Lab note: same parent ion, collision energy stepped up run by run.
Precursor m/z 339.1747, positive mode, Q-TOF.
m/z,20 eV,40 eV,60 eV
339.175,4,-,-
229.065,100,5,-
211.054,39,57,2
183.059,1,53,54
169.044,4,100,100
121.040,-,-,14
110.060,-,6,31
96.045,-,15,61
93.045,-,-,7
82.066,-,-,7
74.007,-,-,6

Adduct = [M+H]+
Formula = C17H26N2O3S
Name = cyclooctyl 3-[4-methyl-2-(methylsulfanyl)-6-oxo-1,6-dihydropyrimidin-5-yl]propanoate
Smiles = CSc1nc(C)c(CCC(=O)OC2CCCCCCC2)c(=O)[nH]1
